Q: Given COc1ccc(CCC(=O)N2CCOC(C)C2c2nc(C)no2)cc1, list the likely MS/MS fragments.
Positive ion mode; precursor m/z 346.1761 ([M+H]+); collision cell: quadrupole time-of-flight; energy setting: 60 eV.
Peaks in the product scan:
5-30% | 91.055 / 82.066 / 78.047 / 77.040
30-100% | 121.066 / 100.077
